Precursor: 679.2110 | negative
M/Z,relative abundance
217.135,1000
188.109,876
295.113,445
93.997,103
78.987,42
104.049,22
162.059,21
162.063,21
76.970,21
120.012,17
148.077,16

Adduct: [2M-H]-
Formula: C15H20N2O5S
Smiles: c1(C(NC(=O)C2CCCN(S(C)(=O)=O)C2)C(=O)O)ccccc1
Instrument: Bruker timsTOF Pro 2
Collision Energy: 60 eV
Ccs: 250.8
